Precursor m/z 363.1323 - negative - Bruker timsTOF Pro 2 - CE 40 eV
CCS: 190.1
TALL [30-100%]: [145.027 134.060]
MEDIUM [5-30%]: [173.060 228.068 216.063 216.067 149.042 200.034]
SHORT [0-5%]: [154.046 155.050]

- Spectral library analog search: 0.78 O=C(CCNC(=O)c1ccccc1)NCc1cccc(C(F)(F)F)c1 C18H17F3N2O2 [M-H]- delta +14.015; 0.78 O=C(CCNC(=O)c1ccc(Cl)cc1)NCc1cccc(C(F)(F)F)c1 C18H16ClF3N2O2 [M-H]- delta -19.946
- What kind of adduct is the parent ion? [M-H]-
- What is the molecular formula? C19H19F3N2O2
- Identify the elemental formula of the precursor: C19H18F3N2O2-
- Any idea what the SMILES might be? Cc1cccc(C(=O)NCCC(=O)NCc2cccc(C(F)(F)F)c2)c1
